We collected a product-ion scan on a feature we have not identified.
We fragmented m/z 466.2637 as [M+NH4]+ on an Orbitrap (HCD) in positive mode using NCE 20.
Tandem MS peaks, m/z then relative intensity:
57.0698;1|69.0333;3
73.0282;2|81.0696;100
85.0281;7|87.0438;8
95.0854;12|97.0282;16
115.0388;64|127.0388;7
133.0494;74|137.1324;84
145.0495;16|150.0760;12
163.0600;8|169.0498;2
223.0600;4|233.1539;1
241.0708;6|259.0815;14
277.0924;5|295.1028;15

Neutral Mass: 448.2308
Precursor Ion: C21H40NO10+
Fragments: 137.1324 C10H17+, 133.0494 C5H9O4+, 81.0696 C6H9+
Formula: C21H36O10
Rdbe: 4
Class: Terpene glycosides
Np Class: Terpenoids > Monoterpenoids
Groups: alcohol, glycoside, prenyl
Smiles: C(C)(C)=CCCC(C)=CCOC1OC(COC2OCC(O)(CO)C2O)C(O)C(O)C1O
